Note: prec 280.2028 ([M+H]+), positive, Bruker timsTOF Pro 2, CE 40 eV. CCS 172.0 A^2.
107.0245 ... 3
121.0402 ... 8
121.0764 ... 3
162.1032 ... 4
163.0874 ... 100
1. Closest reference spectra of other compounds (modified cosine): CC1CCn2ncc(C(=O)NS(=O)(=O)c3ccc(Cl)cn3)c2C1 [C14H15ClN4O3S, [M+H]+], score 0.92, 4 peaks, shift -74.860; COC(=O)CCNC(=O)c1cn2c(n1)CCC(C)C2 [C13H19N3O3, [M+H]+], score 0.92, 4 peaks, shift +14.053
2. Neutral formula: C15H25N3O2
3. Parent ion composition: C15H26N3O2+
4. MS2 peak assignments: 163.0874 C9H11N2O+, 162.1032 C9H12N3+, 121.0402 C6H5N2O+
5. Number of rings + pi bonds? 5
6. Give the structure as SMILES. CC1CCc2nc(C(=O)NC(CCO)C(C)C)cn2C1
7. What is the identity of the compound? N-(1-hydroxy-4-methylpentan-3-yl)-6-methyl-5H,6H,7H,8H-imidazo[1,2-a]pyridine-2-carboxamide
